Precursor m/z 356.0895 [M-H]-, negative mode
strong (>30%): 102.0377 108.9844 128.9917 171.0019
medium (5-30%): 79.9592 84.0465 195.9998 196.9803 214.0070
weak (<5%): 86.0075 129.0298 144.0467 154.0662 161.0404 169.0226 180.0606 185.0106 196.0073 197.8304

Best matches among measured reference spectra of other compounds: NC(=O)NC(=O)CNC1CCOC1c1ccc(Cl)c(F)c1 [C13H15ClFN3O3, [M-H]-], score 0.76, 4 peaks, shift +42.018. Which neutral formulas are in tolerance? C17H21ClFNO2S (+0.6 ppm), C13H22F2NO4PS (-2.1 ppm), C12H16ClN7O4 (+4.3 ppm); 101 CHNOPSFCl formulas within 10 ppm. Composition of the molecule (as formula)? C17H21ClFNO2S. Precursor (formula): C17H20ClFNO2S-. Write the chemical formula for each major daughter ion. 171.0019 C8H5ClFO-, 169.0226 C9H7ClF-, 161.0404 C10H6FO-, 128.9917 C6H3ClF-, 108.9844 C6H2Cl-, 102.0377 C4H8NS-, 84.0465 C4H6NO-. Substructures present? amide, thioether, benzene ring, aryl fluoride, aryl chloride. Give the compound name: rac-(2R,3R)-2-(4-chloro-3-fluorophenyl)-N-{[1-(ethylsulfanyl)cyclopropyl]methyl}oxolane-3-carboxamide. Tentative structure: CCSC1(CNC(=O)C2CCOC2c2ccc(Cl)c(F)c2)CC1. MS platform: Bruker timsTOF Pro 2. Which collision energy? 60 eV. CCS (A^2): 184.0.
